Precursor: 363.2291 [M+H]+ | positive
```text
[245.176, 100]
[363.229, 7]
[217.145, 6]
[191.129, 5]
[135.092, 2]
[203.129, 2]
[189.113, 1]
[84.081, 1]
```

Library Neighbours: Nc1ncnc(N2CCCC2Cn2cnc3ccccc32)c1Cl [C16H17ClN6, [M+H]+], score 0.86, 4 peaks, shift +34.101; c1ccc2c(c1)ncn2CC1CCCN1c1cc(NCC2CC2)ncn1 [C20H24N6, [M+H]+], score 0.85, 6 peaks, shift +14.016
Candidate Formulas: C21H26N6 (-0.2 ppm), C19H35ClO4 (-1.6 ppm), C20H30F4O (-4.0 ppm); 15 CHNOPSFCl formulas within 5 ppm
Formula: C21H26N6
Rdbe: 12
Smiles: c1ccc2c(c1)ncn2CC1CCCN1c1cc(N2CCCCC2)ncn1
Instrument: Orbitrap ID-X
Collision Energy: NCE 20/30/60 merged
